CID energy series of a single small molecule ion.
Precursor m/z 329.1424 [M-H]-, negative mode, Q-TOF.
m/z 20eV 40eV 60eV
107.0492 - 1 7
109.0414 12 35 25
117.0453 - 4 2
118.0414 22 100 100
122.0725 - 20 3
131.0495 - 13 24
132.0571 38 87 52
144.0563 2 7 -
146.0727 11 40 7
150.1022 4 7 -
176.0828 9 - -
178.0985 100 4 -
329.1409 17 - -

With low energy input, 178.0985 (C9H12N3O-) is the prominent product ion; with high energy input, 118.0414 (C6H4N3-) is.
1. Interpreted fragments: 178.0985 C9H12N3O-; 146.0727 C8H8N3-; 132.0571 C7H6N3-; 122.0725 C6H8N3-; 118.0414 C6H4N3-
2. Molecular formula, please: C17H19FN4O2
3. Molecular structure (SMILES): O=C(NCc1cccc(F)c1)Nc1cccnc1N1CCOCC1
